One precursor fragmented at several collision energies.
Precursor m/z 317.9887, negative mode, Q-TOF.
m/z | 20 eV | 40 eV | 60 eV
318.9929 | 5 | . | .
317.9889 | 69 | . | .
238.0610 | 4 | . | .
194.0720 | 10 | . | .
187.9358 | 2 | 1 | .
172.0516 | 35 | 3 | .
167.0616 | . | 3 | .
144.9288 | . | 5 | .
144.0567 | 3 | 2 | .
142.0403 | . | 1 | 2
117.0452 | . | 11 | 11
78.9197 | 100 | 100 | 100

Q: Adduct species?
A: [M-H]-
Q: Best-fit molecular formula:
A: C13H10BrN3O2
Q: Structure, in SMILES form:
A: O=C(NCc1nc2ccccc2[nH]1)c1ccoc1Br
